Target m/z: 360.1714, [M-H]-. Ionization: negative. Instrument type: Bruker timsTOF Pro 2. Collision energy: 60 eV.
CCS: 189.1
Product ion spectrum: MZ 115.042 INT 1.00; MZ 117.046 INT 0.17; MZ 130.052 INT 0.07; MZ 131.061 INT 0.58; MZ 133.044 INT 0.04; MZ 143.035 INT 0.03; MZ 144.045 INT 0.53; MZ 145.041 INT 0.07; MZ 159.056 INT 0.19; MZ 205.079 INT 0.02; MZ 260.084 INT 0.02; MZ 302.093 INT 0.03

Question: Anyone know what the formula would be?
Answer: C22H23N3O2
Question: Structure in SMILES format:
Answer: CC(C)(C)N1CCN(C(=O)c2cc3ccccc3c(=O)[nH]2)c2ccccc21
